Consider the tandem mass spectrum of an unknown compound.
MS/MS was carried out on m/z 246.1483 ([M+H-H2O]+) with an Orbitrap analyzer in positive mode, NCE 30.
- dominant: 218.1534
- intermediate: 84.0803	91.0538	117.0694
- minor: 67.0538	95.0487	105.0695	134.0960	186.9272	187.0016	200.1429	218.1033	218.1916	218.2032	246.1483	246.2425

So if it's [M+H-H2O]+, the molecule itself is 246.1483 + 17.0033 = 263.1516 Da.
Note: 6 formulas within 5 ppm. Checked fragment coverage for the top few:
C9H22N5O2P +1.8 ppm, 31%
C15H21NO3 -2.1 ppm, 98%
C8H18FN7O2 +3.8 ppm, 39%
Second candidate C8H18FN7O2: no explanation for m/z 200.1429. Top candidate C15H21NO3: C14H18N+.
On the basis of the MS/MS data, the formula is C15H21NO3 (-2.1 ppm; 6 rings and double bonds).
Assign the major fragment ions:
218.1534 C14H20NO+, loss of carbon monoxide (CO)
117.0694 C9H9+, loss of C6H11NO2
95.0487 C6H7O+, loss of C9H13NO
91.0538 C7H7+, loss of C8H13NO2; benzyl/tropylium
84.0803 C5H10N+, loss of C10H10O2
67.0538 C5H7+, loss of C10H13NO2
Fragment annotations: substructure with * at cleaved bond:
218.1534 *C1(NC(CO)Cc2ccccc2)CCCC1
117.0694 *CC(*)Cc1ccccc1
95.0487 *C(=O)C1(*)CCCC1
91.0538 *Cc1ccccc1
ID: O=C(O)C1(NC(CO)Cc2ccccc2)CCCC1  FORMULA: C15H21NO3
